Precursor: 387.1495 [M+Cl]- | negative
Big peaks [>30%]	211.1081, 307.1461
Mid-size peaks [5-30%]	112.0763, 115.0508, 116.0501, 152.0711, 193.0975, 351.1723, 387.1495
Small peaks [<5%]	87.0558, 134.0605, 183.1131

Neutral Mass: 352.1798
Candidate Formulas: C18H31ClF2S (-0.6 ppm), C18H25FN2O4 (+0.7 ppm), C14H24N8OS (+2.0 ppm), C15H26F2N2O5 (-2.5 ppm), C12H29N6O2PS (-2.6 ppm); 23 CHNOPSFCl formulas within 5 ppm
Formula: C18H25FN2O4
Precursor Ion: C18H25ClFN2O4-
Groups: amide, alcohol, benzene ring, aryl fluoride
Smiles: CC(O)C(NC(=O)C1CCCC1)C(=O)NCC(O)c1ccccc1F
Instrument: Orbitrap ID-X
Collision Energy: NCE 20/30/60 merged
